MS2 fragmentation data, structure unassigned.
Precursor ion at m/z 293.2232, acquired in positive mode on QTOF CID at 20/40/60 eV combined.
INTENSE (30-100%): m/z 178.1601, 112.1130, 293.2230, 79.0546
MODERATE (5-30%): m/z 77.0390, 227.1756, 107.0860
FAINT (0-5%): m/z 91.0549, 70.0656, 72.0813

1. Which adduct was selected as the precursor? [M+H]+
2. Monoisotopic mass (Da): 292.2151
3. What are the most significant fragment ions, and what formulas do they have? 227.1756 C12H23N2O2+; 178.1601 C12H20N+; 112.1130 C7H14N+; 107.0860 C8H11+; 91.0549 C7H7+; 79.0546 C6H7+; 77.0390 C6H5+
4. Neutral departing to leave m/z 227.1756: C5H6
5. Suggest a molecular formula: C17H28N2O2
6. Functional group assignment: amide; secondary amine; morpholine
7. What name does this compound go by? 2-[({bicyclo[2.2.1]hept-5-en-2-yl}methyl)amino]-3-methyl-1-(morpholin-4-yl)butan-1-one
8. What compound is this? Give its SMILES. CC(C)C(NCC1CC2C=CC1C2)C(=O)N1CCOCC1
